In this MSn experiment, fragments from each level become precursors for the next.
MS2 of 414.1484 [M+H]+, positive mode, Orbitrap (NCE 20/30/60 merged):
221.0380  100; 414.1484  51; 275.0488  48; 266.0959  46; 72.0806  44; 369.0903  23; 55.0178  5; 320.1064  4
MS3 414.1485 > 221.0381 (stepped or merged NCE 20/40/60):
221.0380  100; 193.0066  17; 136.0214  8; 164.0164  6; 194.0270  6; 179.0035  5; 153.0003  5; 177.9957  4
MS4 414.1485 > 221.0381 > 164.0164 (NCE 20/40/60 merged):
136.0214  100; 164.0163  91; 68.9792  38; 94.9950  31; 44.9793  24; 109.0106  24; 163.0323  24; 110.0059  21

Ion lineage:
C21H24N3O4S+ -(C11H15NO2)-> C10H9N2O2S+ -(C2H3NO)-> C8H6NOS+
Formula	C21H23N3O4S
Smiles	CN(C)CCN(C(=O)CCOc1ccccc1)c1nc2cc3c(cc2s1)OCO3
